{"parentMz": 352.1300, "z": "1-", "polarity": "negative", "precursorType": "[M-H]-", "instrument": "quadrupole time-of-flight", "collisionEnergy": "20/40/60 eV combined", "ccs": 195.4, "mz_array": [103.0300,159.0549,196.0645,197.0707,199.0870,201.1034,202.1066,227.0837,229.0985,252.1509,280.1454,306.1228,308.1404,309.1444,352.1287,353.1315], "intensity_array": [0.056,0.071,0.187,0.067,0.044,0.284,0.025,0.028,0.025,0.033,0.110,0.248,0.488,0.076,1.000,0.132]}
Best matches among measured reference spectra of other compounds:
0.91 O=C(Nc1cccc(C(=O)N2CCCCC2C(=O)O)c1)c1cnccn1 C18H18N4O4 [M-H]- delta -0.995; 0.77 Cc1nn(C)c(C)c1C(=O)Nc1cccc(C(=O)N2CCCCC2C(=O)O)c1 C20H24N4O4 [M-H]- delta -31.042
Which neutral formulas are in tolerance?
C19H19N3O4 (-0.8 ppm), C16H23ClF3NO2 (+0.9 ppm), C14H22F3N3O2S (-3.4 ppm), C12H21F6N3S (+3.5 ppm), C13H25Cl2N5O2 (-3.6 ppm); 68 CHNOPSFCl formulas within 10 ppm
What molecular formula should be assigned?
C19H19N3O4
NEUTRAL_LOSSES:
CO2 (carbon dioxide) to 308.1404; CH2O2 (formic acid (or H2O + CO)) to 306.1228
Sum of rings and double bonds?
12
SMILES:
O=C(Nc1cccc(C(=O)N2CCCCC2C(=O)O)c1)c1ccccn1
